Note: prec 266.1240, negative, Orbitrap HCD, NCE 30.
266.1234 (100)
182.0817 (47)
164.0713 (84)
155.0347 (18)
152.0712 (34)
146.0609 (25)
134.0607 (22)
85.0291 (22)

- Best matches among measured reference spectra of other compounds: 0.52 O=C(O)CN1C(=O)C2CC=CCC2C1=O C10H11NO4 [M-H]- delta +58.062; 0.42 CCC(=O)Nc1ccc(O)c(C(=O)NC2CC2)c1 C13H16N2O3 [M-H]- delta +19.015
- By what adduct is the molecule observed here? [M-H]-
- what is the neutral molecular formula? C10H21NO7
- Groups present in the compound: alcohol, secondary amine
- Structure, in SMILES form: OCC(CO)NC1CC(O)(CO)C(O)C(O)C1O
- Best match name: voglibose
